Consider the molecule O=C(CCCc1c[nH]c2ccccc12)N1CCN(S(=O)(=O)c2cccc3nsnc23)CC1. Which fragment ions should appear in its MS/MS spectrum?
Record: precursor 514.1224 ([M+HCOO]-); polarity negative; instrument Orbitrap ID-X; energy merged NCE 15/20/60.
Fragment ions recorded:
BEGIN PEAKS
44.998 <28>
64.970 <16> HO2S-
135.001 <78> C6H3N2S-
149.017 <14>
150.996 <60>
153.012 <98>
163.020 <32>
184.075 <20>
198.963 <29>
227.117 <15>
270.159 <35>
468.115 <100> C22H22N5O3S2-
END PEAKS
